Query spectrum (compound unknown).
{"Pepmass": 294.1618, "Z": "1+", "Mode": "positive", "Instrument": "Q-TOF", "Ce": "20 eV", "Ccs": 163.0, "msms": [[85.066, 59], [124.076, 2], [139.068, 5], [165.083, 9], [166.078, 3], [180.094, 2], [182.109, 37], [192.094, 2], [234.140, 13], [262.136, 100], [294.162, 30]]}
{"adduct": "[M+H]+", "formula": "C15H20FN3O2", "smiles": "COC1(C(=O)N2CCN(c3cccc(F)n3)CC2)CCC1"}
